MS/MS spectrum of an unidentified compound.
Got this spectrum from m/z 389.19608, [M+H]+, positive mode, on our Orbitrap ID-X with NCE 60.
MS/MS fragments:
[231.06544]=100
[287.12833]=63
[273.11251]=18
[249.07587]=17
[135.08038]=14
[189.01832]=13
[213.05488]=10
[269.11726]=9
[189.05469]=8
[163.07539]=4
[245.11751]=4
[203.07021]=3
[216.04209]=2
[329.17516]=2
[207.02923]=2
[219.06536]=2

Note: [M+H]+ assumed; M = 389.19608 - 1.0073 = 388.1888 Da.
We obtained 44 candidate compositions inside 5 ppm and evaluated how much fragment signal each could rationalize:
C22H28O6 +0.6 ppm, 100%
C10H29ClN10O2S +1.0 ppm, 75%
C20H30F2O3S +1.1 ppm, 95%
C12H26F2N6O6 +1.6 ppm, 83%
Formula C22H28O6 matches the most product ion signal (+0.6 ppm, 9 rings plus double bonds).
Fragment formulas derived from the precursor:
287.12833 C17H19O4+, loss of C5H10O2
273.11251 C16H17O4+, loss of C6H12O2
249.07587 C13H13O5+, loss of C9H16O
231.06544 C13H11O4+, loss of C9H18O2
213.05488 C13H9O3+, loss of C9H20O3
Observed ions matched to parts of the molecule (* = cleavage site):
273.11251 *c1c(O)c2c(c3c1OC(C)(C)C=C3)OC(C)C(C)C2=O
Identification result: Calolongic acid (C22H28O6) with SMILES CCCC(CC(=O)O)c1c(O)c2c(c3c1OC(C)(C)C=C3)OC(C)C(C)C2=O.
Genus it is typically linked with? Calophyllum
